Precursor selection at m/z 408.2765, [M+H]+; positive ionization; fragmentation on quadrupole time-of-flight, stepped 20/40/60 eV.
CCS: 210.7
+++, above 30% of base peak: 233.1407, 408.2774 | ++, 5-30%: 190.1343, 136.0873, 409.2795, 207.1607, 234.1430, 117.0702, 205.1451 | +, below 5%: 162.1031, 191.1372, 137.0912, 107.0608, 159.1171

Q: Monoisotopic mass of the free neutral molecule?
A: 407.2685
Q: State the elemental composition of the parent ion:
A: C24H34N5O+
Q: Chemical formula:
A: C24H33N5O
Q: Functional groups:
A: aniline nitrogen; urea; benzene ring; piperidine; pyrimidine
Q: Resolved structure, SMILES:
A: Cc1cc(N2CCC(NC(=O)NCC3(C)CCCc4ccccc43)CC2)nc(C)n1
Q: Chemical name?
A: 3-[1-(2,6-dimethylpyrimidin-4-yl)piperidin-4-yl]-1-[(1-methyl-1,2,3,4-tetrahydronaphthalen-1-yl)methyl]urea
